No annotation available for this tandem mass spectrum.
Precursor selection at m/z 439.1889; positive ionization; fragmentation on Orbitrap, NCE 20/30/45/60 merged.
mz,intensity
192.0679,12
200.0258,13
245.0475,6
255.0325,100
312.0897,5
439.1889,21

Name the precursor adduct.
[M+H]+
Identify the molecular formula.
C24H27ClN4O2
Proposed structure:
O=C(c1ccc2ncn(-c3ccc(Cl)cc3)c2c1)N1CCCN(CC2CCCO2)CC1
